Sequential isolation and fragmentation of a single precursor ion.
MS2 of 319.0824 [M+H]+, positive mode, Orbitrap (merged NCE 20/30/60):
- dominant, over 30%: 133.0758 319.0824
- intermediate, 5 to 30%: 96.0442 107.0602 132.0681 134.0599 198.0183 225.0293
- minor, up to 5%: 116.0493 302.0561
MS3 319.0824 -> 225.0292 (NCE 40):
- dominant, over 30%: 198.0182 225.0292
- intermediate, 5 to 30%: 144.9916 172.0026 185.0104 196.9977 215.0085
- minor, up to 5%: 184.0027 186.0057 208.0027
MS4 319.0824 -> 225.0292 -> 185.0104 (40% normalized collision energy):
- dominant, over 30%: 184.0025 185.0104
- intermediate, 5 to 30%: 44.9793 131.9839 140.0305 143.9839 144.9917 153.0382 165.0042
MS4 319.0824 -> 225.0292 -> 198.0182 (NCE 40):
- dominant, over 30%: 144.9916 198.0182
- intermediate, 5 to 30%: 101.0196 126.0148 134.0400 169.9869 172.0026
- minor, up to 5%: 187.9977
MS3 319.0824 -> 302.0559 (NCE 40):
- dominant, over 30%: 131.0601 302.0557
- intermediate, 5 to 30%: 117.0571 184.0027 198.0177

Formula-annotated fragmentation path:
C15H13F2N4S+ -(C5H6N2)-> C10H7F2N2S+ -(C2H2N)-> C8H5F2NS+
C15H13F2N4S+ -(C5H6N2)-> C10H7F2N2S+ -(CHN)-> C9H6F2NS+
C15H13F2N4S+ -(H3N)-> C15H10F2N3S+
Question: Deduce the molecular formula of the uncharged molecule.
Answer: C15H12F2N4S
Question: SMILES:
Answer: Fc1cc(F)c2nc(NC3CN(c4ccccn4)C3)sc2c1
